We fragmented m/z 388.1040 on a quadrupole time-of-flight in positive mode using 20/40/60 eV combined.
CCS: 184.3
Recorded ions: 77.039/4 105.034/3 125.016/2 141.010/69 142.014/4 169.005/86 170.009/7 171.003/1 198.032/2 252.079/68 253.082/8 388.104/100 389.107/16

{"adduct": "[M+H]+", "neutral_mass": "387.0961", "precursor_ion": "C17H18ClF3N3O2+", "fragments": "252.079 C13H15ClNO2+, 169.005 C8H6ClO2+, 141.010 C7H6ClO+", "diagnostic_ions": "105.034 = benzoyl", "formula": "C17H17ClF3N3O2", "rdbe": "9", "groups": "carboxylic acid; tertiary amine; benzene ring; piperidine; pyrazole; trifluoromethyl; aryl chloride", "smiles": "O=C(O)c1ccc(CN2CCC(n3ccc(C(F)(F)F)n3)CC2)cc1Cl", "name": "2-chloro-4-({4-[3-(trifluoromethyl)-1H-pyrazol-1-yl]piperidin-1-yl}methyl)benzoic acid"}
